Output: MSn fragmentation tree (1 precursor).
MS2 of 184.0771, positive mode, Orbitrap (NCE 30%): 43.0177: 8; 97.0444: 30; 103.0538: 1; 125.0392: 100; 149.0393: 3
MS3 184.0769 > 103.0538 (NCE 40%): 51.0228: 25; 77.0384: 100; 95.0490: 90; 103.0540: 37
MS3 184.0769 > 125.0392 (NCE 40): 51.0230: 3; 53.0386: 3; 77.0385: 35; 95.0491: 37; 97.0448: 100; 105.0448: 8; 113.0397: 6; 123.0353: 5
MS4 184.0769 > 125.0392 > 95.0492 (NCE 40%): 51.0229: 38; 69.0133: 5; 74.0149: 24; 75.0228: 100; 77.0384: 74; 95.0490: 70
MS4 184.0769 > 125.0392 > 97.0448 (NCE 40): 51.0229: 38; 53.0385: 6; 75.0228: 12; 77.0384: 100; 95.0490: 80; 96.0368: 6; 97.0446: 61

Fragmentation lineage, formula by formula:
C9H11FNO2+ -(CH4FNO2)-> C8H7+
C9H11FNO2+ -(C2H5NO)-> C7H6FO+ -(CO)-> C6H6F+
{"adduct": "[M+H]+", "formula": "C9H10FNO2", "smiles": "NC(CC(=O)O)c1cccc(F)c1"}
